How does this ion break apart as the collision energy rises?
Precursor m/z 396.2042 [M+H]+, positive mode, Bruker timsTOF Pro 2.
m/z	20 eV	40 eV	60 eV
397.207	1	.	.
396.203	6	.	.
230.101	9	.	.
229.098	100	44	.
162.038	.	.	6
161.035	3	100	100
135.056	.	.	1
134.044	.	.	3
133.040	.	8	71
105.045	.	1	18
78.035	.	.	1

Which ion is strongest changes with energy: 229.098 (C13H13N2O2+) at the low end, 161.035 (C8H5N2O2+) at the high end.
1. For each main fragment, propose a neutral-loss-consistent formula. 229.098 C13H13N2O2+; 161.035 C8H5N2O2+; 133.040 C7H5N2O+; 105.045 C6H5N2+
2. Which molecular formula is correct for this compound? C21H25N5O3
3. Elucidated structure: Cc1nc(C2(NC(=O)c3ccc4c(c3)[nH]c(=O)n4C3CCCC3)CCCC2)no1
